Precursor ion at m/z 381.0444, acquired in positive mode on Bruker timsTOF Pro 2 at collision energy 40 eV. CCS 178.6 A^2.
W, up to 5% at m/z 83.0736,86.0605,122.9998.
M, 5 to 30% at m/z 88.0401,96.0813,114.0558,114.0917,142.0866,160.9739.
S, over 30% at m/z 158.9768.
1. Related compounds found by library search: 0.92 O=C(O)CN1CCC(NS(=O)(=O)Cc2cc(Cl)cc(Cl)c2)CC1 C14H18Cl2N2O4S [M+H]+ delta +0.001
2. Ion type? [M+H]+
3. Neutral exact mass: 380.0364
4. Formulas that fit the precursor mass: C13H15ClF5O3P (+1.0 ppm), C14H18Cl2N2O4S (+1.8 ppm), C14H18Cl2F4OS (-5.3 ppm); 199 CHNOPSFCl formulas within 10 ppm
5. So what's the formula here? C14H18Cl2N2O4S
6. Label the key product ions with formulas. 158.9768 C7H5Cl2+, 142.0866 C7H12NO2+, 114.0917 C6H12NO+, 96.0813 C6H10N+, 88.0401 C3H6NO2+
7. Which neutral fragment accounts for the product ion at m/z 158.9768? C7H14N2O4S
8. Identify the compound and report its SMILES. N1(CC(=O)O)CCC(NS(=O)(=O)Cc2c(Cl)cccc2Cl)CC1
